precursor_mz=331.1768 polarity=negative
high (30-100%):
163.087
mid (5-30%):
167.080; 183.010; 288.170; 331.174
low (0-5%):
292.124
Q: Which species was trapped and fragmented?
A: [M-H]-
Q: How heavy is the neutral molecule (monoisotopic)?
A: 332.1848
Q: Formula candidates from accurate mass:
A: C17H32O2S2 (-0.9 ppm), C17H24N4O3 (-2.3 ppm), C9H26ClFN8O2 (-3.2 ppm); 29 CHNOPSFCl formulas within 10 ppm
Q: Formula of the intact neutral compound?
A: C17H24N4O3
Q: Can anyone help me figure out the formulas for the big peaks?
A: 288.170 C16H22N3O2-, 167.080 C8H11N2O2-, 163.087 C9H11N2O-
Q: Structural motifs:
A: amide, pyridine, piperidine
Q: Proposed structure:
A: Cc1nc(C(=O)N(C)C)ccc1C(=O)N1CCC(C)CC1C(N)=O
Q: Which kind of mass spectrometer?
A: Bruker timsTOF Pro 2
Q: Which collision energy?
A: 20/40/60 eV combined
Q: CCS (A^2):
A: 186.3
